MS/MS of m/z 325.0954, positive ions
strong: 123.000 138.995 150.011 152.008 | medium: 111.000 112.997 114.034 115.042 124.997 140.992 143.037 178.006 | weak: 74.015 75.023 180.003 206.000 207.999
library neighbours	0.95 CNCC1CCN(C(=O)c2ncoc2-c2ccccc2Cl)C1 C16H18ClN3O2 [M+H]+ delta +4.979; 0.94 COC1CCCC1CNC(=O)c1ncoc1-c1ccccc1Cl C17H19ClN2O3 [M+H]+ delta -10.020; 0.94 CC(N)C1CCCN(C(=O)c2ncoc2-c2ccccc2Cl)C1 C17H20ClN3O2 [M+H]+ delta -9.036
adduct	[M+H]+
neutral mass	324.0877
candidate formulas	C9H20F3N2O3PS (-1.0 ppm), C15H17ClN2O4 (+1.4 ppm), C14H12N8S (-7.5 ppm); 72 CHNOPSFCl formulas within 10 ppm
formula	C15H17ClN2O4
smiles	COCC(O)CN(C)C(=O)c1ncoc1-c1ccccc1Cl
name	5-(2-chlorophenyl)-N-(2-hydroxy-3-methoxypropyl)-N-methyl-1,3-oxazole-4-carboxamide
instrument	Bruker timsTOF Pro 2
collision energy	60 eV
ccs	166.3
